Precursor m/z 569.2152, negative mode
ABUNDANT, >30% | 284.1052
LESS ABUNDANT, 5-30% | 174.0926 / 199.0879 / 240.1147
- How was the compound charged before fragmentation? [2M-H]-
- Empirical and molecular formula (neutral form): C15H15N3O3
- Top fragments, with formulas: 284.1052 C15H14N3O3-, 240.1147 C14H14N3O-, 174.0926 C11H12NO-
- Give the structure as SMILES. Cc1cccc(C2CC2C(=O)Nc2cc(C(=O)O)[nH]n2)c1
- Instrument: Bruker timsTOF Pro 2
- Collision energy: stepped 20/40/60 eV
- CCS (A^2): 238.1
